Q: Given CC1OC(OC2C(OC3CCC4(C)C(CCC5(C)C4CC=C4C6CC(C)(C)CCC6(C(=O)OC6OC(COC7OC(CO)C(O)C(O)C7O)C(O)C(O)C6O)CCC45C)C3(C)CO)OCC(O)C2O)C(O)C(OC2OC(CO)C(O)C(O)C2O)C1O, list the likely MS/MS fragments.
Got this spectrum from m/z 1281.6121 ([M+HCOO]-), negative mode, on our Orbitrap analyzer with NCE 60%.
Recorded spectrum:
mz_array <- c(59.0131, 71.0131, 85.0288, 89.0236, 101.0236, 113.0237, 423.3265, 471.3480)
intensity_array <- c(326, 999, 551, 647, 611, 294, 333, 968)
assignment <- c("C2H3O2-", "C3H3O2-", "C4H5O2-", "C3H5O3-", "C4H5O3-", "C5H5O3-", NA, NA)
